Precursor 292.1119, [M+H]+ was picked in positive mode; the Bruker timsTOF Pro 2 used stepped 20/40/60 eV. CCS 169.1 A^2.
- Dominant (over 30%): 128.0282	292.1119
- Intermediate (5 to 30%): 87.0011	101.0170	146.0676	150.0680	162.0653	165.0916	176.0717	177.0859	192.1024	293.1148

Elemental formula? C14H17N3O2S. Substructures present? methoxy, benzene ring. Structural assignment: COc1cc2c(cc1OC)CN(c1nc(C)ns1)CC2.
